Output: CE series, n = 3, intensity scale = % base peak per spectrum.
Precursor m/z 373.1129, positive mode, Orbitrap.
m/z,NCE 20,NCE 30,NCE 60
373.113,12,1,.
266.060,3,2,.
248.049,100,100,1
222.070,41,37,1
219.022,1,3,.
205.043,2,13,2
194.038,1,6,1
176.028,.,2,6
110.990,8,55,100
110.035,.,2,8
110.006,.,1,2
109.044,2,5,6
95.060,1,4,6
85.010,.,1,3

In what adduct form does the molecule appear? [M+H]+
Which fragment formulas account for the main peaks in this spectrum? 248.049 C11H10N3O2S+, 222.070 C10H12N3OS+, 205.043 C10H9N2OS+
Neutral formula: C18H17FN4O2S
Best-matching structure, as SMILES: O=C(NCc1cccc(F)c1)N1CCC(c2noc(-c3cccs3)n2)C1
